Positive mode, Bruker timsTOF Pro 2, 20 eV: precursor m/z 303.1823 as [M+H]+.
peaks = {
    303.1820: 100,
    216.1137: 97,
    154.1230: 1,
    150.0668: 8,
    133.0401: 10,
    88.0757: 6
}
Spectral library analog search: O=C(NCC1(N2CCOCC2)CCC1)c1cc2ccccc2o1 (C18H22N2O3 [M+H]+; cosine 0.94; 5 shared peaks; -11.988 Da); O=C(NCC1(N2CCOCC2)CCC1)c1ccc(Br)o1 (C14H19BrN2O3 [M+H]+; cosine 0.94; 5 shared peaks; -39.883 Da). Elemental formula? C16H22N4O2. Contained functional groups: amide, alcohol, tertiary amine, nitrile, pyrrolidine. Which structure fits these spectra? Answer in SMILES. Cn1c(C#N)ccc1C(=O)NC1CCCC1N1CCC(O)C1.
